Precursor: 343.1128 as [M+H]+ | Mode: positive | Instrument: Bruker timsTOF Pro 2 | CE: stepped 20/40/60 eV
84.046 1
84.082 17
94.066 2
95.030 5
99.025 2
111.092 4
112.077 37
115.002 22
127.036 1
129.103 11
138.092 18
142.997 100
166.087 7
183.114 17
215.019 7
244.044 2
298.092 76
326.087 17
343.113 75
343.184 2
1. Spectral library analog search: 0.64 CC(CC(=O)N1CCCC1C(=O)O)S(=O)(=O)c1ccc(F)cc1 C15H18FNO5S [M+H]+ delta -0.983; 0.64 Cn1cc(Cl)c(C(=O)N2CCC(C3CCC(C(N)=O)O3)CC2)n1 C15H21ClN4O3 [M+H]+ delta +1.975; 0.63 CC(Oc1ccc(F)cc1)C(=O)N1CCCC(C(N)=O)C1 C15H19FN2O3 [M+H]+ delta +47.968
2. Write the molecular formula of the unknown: C15H19FN2O4S
3. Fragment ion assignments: 326.087 C15H17FNO4S+, 298.092 C14H17FNO3S+, 142.997 C6H4FOS+, 112.077 C6H10NO+, 84.082 C5H10N+
4. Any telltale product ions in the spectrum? 84.082 = tetrahydropyridinium (piperidine type)
5. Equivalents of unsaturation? 7
6. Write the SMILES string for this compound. NC(=O)C1CCN(C(=O)CCS(=O)(=O)c2ccc(F)cc2)CC1
